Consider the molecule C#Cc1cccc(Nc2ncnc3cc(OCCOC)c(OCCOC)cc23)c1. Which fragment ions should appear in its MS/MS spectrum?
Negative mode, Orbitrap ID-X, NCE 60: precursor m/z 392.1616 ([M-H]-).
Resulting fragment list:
m/z 191.0606 3; 218.0714 15; 245.0583 9; 246.0661 100 C15H8N3O-; 258.0660 10; 259.0735 5 C13H11N2O4-; 260.0815 6; 273.0531 4; 274.0609 54 C16H8N3O2-; 276.0768 14 C16H10N3O2-; 288.0763 4; 302.0920 19 C18H12N3O2-
